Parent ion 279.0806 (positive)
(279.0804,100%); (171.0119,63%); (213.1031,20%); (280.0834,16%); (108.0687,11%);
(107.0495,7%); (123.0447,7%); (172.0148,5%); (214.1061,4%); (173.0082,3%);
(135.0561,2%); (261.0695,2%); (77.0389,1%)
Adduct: [M+H]+
Candidate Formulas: C8H9F3N6O2 (-2.1 ppm), C13H14N2O3S (+2.9 ppm), C9H18F3O2PS (+5.8 ppm), C13H14F4S (-6.9 ppm), C15H15ClO3 (+8.5 ppm); 42 CHNOPSFCl formulas within 10 ppm
Formula: C13H14N2O3S
Fragments: 171.0119 C7H7O3S+, 108.0687 C6H8N2+, 107.0495 C7H7O+
Smiles: COc1ccc(S(=O)(=O)Nc2cc(C)ccn2)cc1
Instrument: Bruker timsTOF Pro 2
Collision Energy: 20 eV
Ccs: 161.6
